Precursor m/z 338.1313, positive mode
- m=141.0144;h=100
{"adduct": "[M+H]+", "formula": "C16H17F2N3O3", "rdbe": "9", "groups": "amide; imide; urea; benzene ring; piperidine; aryl fluoride", "smiles": "CN1C(=O)N(C)C2(CCN(C(=O)c3c(F)cccc3F)CC2)C1=O", "instrument": "Orbitrap ID-X", "collision_energy": "60% (normalized)"}
